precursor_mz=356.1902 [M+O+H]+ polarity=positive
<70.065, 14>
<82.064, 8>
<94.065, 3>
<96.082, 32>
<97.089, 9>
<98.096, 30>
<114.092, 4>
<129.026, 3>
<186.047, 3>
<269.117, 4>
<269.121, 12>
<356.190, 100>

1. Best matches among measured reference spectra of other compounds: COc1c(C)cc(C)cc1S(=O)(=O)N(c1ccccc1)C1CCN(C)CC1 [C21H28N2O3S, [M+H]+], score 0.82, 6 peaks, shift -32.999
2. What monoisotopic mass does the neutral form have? 339.1871
3. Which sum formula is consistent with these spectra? C16H23F2N5O
4. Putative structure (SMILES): CN1CCC(N2CCC(NC(=O)c3cc(C(F)F)ncn3)C2)CC1
5. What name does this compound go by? 6-(difluoromethyl)-N-[1-(1-methylpiperidin-4-yl)pyrrolidin-3-yl]pyrimidine-4-carboxamide
6. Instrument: Bruker timsTOF Pro 2
7. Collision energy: 20/40/60 eV combined
8. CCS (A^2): 184.3
